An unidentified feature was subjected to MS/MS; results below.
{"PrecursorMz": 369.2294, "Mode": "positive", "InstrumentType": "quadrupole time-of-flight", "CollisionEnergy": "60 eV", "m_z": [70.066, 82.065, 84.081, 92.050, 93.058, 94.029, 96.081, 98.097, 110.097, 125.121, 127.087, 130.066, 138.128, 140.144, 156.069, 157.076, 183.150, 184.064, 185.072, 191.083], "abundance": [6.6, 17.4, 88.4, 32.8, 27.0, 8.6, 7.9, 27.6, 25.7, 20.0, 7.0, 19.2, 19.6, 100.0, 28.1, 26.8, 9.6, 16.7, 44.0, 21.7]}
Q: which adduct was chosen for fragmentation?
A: [M+H]+
Q: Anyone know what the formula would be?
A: C21H28N4O2
Q: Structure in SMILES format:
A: CC(C)CN1CCC(NC(=O)c2ncccc2OCc2ccncc2)CC1
